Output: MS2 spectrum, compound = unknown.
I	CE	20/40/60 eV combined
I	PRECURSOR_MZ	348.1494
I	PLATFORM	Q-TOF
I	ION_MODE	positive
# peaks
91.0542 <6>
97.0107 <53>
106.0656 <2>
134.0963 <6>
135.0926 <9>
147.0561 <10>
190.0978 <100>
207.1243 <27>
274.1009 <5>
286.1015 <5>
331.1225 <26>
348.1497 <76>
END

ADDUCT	[M+H]+
FORMULA	C16H21N5O2S
SMILES	NC(=O)c1cc(C2CCCN(CC(=O)NCc3cccs3)C2)n[nH]1
